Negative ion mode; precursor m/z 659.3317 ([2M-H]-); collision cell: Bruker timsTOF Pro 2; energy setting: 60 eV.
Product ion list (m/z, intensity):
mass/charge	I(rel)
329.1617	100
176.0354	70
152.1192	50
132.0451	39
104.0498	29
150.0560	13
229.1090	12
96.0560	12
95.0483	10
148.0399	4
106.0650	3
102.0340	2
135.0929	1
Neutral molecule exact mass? 330.1692. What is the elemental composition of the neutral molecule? C17H22N4O3. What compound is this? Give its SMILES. Cc1c(NC(=O)NCc2cccc(C(=O)O)c2)cnn1CC(C)C.
